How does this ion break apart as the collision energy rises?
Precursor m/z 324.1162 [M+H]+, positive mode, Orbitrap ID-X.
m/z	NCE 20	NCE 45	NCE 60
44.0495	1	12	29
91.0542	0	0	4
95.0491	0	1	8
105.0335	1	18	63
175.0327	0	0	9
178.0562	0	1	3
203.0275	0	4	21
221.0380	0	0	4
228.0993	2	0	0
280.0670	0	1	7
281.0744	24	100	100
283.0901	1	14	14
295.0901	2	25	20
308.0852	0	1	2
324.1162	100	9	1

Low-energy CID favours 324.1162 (C18H18N3OS+), whereas high-energy CID favours 281.0744 (C16H13N2OS+).
FORMULA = C18H17N3OS
SMILES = CN1CCc2nc(SCC(=O)c3ccccc3)c(C#N)cc2C1
NAME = 6-methyl-2-[(2-oxo-2-phenylethyl)sulfanyl]-5,6,7,8-tetrahydro[1,6]naphthyridine-3-carbonitrile
